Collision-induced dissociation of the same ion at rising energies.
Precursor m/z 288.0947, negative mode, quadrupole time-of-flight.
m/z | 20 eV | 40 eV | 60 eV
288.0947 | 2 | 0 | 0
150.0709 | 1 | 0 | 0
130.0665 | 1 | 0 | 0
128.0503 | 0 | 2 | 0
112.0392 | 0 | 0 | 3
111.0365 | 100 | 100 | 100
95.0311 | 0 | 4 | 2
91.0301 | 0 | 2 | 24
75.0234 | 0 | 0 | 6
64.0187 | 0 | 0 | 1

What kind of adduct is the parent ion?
[M-H]-
Main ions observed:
111.0365 C5H4FN2-, 91.0301 C5H3N2-
Anyone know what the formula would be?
C15H13F2N3O
Candidate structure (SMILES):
O=C(Nc1ccncc1F)NC1CC1c1ccccc1F
